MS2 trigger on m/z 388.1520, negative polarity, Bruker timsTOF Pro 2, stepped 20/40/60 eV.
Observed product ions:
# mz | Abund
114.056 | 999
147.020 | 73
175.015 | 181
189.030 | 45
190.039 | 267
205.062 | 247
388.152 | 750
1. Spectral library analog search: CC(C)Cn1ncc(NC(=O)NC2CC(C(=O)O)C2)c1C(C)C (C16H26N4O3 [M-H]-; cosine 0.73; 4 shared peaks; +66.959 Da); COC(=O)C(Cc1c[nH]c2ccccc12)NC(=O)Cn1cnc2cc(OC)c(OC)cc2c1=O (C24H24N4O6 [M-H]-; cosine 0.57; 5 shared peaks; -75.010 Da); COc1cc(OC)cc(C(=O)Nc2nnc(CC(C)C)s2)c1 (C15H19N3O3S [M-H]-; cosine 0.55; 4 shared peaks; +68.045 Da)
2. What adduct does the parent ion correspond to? [M-H]-
3. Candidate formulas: C25H21F2NO (+0.4 ppm), C19H23N3O6 (+1.5 ppm), C15H22F3N7S (-4.3 ppm), C14H32ClN3O3S2 (+4.9 ppm); 100 CHNOPSFCl formulas within 10 ppm
4. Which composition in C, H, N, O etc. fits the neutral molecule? C19H23N3O6
5. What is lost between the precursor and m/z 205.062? C9H13NO3
6. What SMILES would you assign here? COc1cc2ncn(CCCC(=O)N3CCCC3C(=O)O)c(=O)c2cc1OC
7. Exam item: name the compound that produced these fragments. (2R)-1-[4-(6,7-dimethoxy-4-oxo-3,4-dihydroquinazolin-3-yl)butanoyl]pyrrolidine-2-carboxylic acid
